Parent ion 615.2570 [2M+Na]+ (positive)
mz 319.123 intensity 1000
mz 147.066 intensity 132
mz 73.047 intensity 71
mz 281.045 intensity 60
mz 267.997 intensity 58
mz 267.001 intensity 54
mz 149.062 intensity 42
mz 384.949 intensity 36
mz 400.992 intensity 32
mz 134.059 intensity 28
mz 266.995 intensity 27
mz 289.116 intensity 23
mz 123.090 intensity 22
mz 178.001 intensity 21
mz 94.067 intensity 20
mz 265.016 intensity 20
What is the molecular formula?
C15H18F2N2O2
Top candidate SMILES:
C(=O)(CCN(C)C(=O)Cc1cccc(F)c1F)NC1CC1
Instrument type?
Bruker timsTOF Pro 2
Which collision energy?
60 eV
CCS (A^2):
229.1
